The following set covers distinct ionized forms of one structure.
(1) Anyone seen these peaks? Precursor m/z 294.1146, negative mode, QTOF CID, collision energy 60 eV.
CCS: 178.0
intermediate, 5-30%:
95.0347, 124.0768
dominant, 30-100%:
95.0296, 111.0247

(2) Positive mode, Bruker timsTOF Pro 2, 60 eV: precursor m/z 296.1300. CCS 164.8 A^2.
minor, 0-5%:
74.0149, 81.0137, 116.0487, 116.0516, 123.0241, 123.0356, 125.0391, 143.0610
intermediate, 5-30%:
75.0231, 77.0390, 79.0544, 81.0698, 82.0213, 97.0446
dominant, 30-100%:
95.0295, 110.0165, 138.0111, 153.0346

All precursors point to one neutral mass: 295.1219 from 294.1146 as [M-H]-; 295.1227 from 296.1300 as [M+H]+.
Which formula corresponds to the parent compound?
C15H18FNO4
Assign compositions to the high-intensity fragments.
from the [M-H]- precursor, 124.0768 C7H10NO-, 111.0247 C6H4FO-, 95.0296 C6H4F-
Top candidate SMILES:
Fc1ccc(OC)c(C(=O)NC2CCC(C(=O)O)CC2)c1
